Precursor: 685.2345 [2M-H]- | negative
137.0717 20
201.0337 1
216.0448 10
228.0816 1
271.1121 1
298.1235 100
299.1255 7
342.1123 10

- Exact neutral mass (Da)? 343.1202
- Based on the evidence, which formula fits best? C14H21N3O5S
- Formula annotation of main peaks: 342.1123 C14H20N3O5S-; 216.0448 C7H10N3O3S-; 137.0717 C7H9N2O-
- Please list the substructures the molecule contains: carboxylic acid; sulfonamide; pyrrolidine; pyrazole
- 2D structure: CCC1C(C(=O)O)CCN1S(=O)(=O)c1cnn(C2CCOC2)c1
- MS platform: Bruker timsTOF Pro 2
- Which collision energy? 60 eV
- Collision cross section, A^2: 245.9
